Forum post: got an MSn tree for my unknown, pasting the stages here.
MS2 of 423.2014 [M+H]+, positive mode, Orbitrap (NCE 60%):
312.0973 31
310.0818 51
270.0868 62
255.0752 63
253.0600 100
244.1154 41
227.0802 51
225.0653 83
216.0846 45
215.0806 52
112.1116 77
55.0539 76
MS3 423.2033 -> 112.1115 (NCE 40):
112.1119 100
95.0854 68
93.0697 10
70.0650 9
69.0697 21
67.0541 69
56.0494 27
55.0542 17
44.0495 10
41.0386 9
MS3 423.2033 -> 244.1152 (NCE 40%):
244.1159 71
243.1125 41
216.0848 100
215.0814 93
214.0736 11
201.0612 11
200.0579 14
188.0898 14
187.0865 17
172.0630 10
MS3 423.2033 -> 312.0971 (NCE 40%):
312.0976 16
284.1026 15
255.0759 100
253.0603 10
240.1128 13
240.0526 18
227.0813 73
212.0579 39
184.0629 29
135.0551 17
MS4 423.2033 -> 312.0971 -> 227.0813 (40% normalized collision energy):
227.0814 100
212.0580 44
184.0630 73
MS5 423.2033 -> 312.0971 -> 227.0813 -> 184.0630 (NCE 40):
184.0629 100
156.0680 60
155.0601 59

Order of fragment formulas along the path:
C23H27N4O4+ -(C16H13N3O4)-> C7H14N+
C23H27N4O4+ -(C7H13N)-> C16H14N3O4+
Q: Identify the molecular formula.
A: C23H26N4O4
Q: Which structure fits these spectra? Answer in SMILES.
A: O=C(NC1CCCCCC1)c1cnc2c(c1)c(=O)n(C)c(=O)n2-c1ccc(OC)cc1
Q: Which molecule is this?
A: N-CYCLOHEPTYL-1-(4-METHOXYPHENYL)-3-METHYL-2,4-DIOXO-1H,2H,3H,4H-PYRIDO[2,3-D]PYRIMIDINE-6-CARBOXAMIDE
